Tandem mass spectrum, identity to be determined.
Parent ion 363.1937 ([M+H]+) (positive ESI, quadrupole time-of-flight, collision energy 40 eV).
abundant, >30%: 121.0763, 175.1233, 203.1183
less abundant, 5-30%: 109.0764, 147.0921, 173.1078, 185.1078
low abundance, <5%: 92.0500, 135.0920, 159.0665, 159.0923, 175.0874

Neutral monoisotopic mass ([M+H]+): 363.1937 - 1.0073 = 362.1864 Da
Of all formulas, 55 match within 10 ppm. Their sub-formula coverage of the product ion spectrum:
C17H23FN6O2 -0.6 ppm, 99%
C18H27N4O2P -2.0 ppm, 99%
C20H22N6O +2.5 ppm, 99%
C19H26N2O5 +6.2 ppm, 99%
In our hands C20H22N6O and C19H26N2O5 covered the product ions equally; we went with C20H22N6O (+2.5 ppm, RDBE 13).
Going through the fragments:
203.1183 C12H15N2O+, loss of C8H8N4
185.1078 C12H13N2+, loss of C8H10N4O
175.1233 C11H15N2+, loss of C9H8N4O
173.1078 C11H13N2+, loss of C9H10N4O
159.0923 C10H11N2+, loss of C10H12N4O
147.0921 C9H11N2+, loss of C11H12N4O
121.0763 C7H9N2+, loss of C13H14N4O
109.0764 C6H9N2+, loss of C14H14N4O
92.0500 C6H6N+, loss of C14H17N5O
Fragmentation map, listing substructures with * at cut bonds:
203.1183 *C(=O)C1CCN(c2ccc(C)cn2)CC1
175.1233 *C1CCN(c2ccc(C)cn2)CC1
173.1078 *C1CCN(c2ccc(C)cn2)CC1
159.0923 *c1ccc(N2CCC(*)CC2)nc1
Record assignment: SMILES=C1(C(=O)Nc2ccc(-n3nccn3)cc2)CCN(c2ccc(C)cn2)CC1; formula=C20H22N6O
